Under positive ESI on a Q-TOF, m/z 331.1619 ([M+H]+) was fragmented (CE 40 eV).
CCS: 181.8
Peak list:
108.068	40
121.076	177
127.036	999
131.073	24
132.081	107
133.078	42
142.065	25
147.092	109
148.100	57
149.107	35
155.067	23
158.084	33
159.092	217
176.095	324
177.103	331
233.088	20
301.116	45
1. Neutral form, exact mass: 330.1544
2. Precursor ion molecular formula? C19H21F2N2O+
3. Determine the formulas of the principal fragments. 177.103 C10H13N2O+, 176.095 C10H12N2O+, 132.081 C9H10N+, 127.036 C7H5F2+, 121.076 C7H9N2+
4. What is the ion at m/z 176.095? C10H12N2O+
5. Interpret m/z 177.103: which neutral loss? C9H8F2
6. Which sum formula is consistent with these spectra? C19H20F2N2O
7. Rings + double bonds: 10
8. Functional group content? lactam; aniline nitrogen; benzene ring; aryl fluoride
9. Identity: 7-{[1-(2,5-difluorophenyl)propyl]amino}-2,3,4,5-tetrahydro-1H-1-benzazepin-2-one
10. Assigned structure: c1cc(F)cc(C(CC)Nc2ccc3c(c2)CCCC(=O)N3)c1F
